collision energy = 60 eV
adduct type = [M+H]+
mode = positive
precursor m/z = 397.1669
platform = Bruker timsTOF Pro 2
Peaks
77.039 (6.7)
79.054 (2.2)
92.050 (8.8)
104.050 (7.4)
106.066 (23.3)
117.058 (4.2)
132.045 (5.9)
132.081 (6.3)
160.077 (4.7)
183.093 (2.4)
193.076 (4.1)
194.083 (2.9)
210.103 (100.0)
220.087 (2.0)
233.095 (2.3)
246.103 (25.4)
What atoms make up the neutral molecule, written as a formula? C24H20N4O2
RDB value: 17
What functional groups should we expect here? amide; lactam; benzene ring; imidazole
Give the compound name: N-[2-(1H-1,3-benzodiazol-2-yl)phenyl]-5-oxo-1-phenylpyrrolidine-3-carboxamide
Structure, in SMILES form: c1ccc(NC(=O)C2CC(=O)N(c3ccccc3)C2)c(-c2nc3ccccc3[nH]2)c1
